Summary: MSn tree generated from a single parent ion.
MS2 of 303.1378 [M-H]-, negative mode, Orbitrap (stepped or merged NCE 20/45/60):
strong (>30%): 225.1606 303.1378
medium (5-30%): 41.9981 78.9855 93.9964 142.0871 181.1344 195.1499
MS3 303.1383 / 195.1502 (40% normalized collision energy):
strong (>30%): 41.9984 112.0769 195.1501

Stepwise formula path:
C13H23N2O4S-, minus C2H4O3S gives C11H19N2O-
{"formula": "C13H24N2O4S", "smiles": "CC1CC(C(=O)NC2CCCN(S(C)(=O)=O)C2)CCO1", "name": "N-(1-methanesulfonylpiperidin-3-yl)-2-methyloxane-4-carboxamide"}
